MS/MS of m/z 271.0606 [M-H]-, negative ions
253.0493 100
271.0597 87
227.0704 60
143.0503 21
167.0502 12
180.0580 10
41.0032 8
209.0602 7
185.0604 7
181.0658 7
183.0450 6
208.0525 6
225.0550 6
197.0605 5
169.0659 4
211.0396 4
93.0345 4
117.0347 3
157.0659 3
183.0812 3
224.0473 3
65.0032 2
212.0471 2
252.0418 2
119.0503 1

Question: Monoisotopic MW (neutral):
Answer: 272.0685
Question: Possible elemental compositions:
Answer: C15H12O5 (-2.2 ppm), C10H21ClO2S2 (+2.7 ppm), C9H21O3PS2 (+3.3 ppm), C6H11F3N6OS (+4.3 ppm), C8H12N6O3S (-4.7 ppm); 17 CHNOPSFCl formulas within 5 ppm
Question: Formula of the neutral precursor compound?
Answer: C15H12O5
Question: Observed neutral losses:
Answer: H2O (water) to 253.0493, CO2 (carbon dioxide) to 227.0704
Question: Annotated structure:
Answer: c12c(O)cc(O)cc1CC(c1ccc(O)cc1)OC2=O
Question: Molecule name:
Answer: (3R)-6,8-dihydroxy-3-(4-hydroxyphenyl)-3,4-dihydroisochromen-1-one
Question: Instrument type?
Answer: Orbitrap ID-X
Question: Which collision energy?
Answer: stepped or merged NCE 20/30/60
